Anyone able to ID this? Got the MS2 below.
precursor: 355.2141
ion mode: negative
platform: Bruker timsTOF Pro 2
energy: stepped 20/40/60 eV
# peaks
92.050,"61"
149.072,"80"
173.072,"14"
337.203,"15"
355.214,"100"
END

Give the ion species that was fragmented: [M-H]-
Which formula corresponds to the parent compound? C20H28N4O2
Tentative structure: CNC(=O)c1ccccc1NC(=O)CCc1c(C)nn(CC(C)C)c1C
